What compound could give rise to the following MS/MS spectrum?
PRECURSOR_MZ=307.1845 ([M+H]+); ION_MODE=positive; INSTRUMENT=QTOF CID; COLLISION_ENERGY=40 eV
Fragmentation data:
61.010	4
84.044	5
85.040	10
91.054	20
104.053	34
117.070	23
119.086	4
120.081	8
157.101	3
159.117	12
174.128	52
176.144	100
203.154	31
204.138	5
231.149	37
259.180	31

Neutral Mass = 306.1766
Precursor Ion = C17H27N2OS+
Formula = C17H26N2OS
Name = 2-amino-1-(3,3-dimethyl-4-phenylpyrrolidin-1-yl)-4-(methylsulfanyl)butan-1-one
Smiles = CSCCC(N)C(=O)N1CC(c2ccccc2)C(C)(C)C1
